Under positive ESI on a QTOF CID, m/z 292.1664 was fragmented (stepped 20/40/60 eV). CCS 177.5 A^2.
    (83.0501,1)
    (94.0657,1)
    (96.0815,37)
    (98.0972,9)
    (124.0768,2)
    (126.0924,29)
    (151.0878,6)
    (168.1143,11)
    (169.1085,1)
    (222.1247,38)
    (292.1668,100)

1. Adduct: [M+H]+
2. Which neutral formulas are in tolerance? C12H22FN3O4 (-1.1 ppm), C13H26NO4P (-2.8 ppm), C15H21N3O3 (+2.9 ppm), C13H18FN7 (-5.7 ppm), C15H21F4N (-6.5 ppm); 15 CHNOPSFCl formulas within 10 ppm
3. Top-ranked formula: C15H21N3O3
4. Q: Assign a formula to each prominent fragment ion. 222.1247 C11H16N3O2+; 168.1143 C8H14N3O+; 126.0924 C7H12NO+; 98.0972 C6H12N+; 96.0815 C6H10N+
5. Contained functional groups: tertiary amine; morpholine; pyrrolidine
6. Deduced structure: C1CC2COC(c3noc(C4CC45CCOC5)n3)CN2C1
7. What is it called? 3-{hexahydro-1H-pyrrolo[2,1-c][1,4]oxazin-3-yl}-5-{5-oxaspiro[2.4]heptan-1-yl}-1,2,4-oxadiazole
